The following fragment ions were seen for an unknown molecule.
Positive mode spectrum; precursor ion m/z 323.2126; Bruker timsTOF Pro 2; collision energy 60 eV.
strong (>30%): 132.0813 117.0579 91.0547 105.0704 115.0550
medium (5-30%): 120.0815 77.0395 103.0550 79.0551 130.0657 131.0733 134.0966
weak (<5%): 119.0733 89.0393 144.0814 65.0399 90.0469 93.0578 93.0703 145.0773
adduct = [M+H]+
precursor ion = C21H27N2O+
formula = C21H26N2O
smiles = CC(=O)Nc1cccc2c1CCN(CCC(C)c1ccccc1)C2
